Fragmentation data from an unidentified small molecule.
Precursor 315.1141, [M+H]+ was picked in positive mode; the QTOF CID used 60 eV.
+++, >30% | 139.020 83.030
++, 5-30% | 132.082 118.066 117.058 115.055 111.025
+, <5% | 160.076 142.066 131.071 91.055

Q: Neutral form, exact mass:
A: 314.1067
Q: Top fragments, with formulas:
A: 160.076 C10H10NO+; 142.066 C7H9FNO+; 139.020 C7H4FO2+; 111.025 C6H4FO+; 83.030 C5H4F+
Q: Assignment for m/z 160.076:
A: C10H10NO+
Q: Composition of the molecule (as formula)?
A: C17H15FN2O3
Q: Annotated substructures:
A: amide; lactam; phenol; benzene ring; aryl fluoride
Q: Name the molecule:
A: 2-fluoro-4-hydroxy-N-[(2-oxo-1,2,3,4-tetrahydroquinolin-4-yl)methyl]benzamide
Q: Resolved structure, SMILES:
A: c12ccccc1C(CNC(=O)c1ccc(O)cc1F)CC(=O)N2
